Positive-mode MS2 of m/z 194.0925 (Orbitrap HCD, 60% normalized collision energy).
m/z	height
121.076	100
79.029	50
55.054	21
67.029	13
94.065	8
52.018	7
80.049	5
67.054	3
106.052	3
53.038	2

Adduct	[M+H]+
Formula	C9H11N3O2
Smiles	O=C(O)c1cc(N2CCCC2)ncn1
Name	6-(pyrrolidin-1-yl)pyrimidine-4-carboxylic acid
